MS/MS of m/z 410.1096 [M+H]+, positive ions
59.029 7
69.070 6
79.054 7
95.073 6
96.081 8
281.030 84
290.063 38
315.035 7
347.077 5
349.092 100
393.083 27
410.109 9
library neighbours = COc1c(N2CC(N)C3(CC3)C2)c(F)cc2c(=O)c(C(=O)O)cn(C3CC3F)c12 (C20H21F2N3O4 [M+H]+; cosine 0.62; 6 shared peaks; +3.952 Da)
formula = C19H18ClF2N3O3
fragments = 393.083 C19H16ClF2N2O3+, 349.092 C18H16ClF2N2O+, 290.063 C15H10F2NO3+, 281.030 C13H8ClF2N2O+, 96.081 C6H10N+
neutral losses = H3N (ammonia) to 393.083
rdbe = 11
class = Quinolines and derivatives / Quinoline carboxylic acids
name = Sitafloxacin
smiles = NC1CN(c2c(F)cc3c(=O)c(C(=O)O)cn(C4CC4F)c3c2Cl)CC12CC2
instrument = Orbitrap ID-X
collision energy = 30% (normalized)
